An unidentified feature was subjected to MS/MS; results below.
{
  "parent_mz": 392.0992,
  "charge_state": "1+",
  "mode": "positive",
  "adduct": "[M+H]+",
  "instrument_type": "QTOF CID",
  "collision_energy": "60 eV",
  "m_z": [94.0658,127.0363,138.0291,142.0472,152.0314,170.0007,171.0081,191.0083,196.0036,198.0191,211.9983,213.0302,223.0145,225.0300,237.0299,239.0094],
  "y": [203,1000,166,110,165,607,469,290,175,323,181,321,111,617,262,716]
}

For [M+H]+ the neutral molecule weighs 392.0992 - 1.0073 = 391.0919.
Elemental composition C17H15F2N5O2S (+1.2 ppm, RDBE 12), picked from 158 formulas within 10 ppm.
Proposed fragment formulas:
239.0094 C10H5F2N2OS+, loss of C7H11N3O
223.0145 C10H5F2N2S+, loss of C7H11N3O2
213.0302 C9H7F2N2S+, loss of C8H9N3O2
198.0191 C9H6F2NS+, loss of C8H10N4O2
196.0036 C9H4F2NS+, loss of C8H12N4O2
Bond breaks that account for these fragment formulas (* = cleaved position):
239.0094 *C(=O)Nc1nc(-c2cc(F)ccc2F)cs1
213.0302 *Nc1nc(-c2cc(F)ccc2F)cs1
198.0191 *c1nc(-c2cc(F)ccc2F)cs1
196.0036 *c1nc(-c2cc(F)ccc2F)cs1
The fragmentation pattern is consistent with CC1(Cn2cc(C(=O)Nc3nc(-c4cc(F)ccc4F)cs3)nn2)COC1, formula C17H15F2N5O2S.
